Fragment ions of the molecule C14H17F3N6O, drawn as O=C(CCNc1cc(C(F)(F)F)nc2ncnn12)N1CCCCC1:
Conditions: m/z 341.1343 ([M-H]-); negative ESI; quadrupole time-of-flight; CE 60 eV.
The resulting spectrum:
strong (>30%): 214.034 [C7H3F3N5-] 202.034 [C6H3F3N5-] 160.013 132.031 [C5H2N5-]
medium (5-30%): 187.023 [C6H2F3N4-] 175.023 154.022 [C6H2F2N3-] 145.002 134.016 83.036
weak (<5%): 162.022 [C6HFN5-] 119.037 [C5H3N4-]
Ion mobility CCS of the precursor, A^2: 174.0
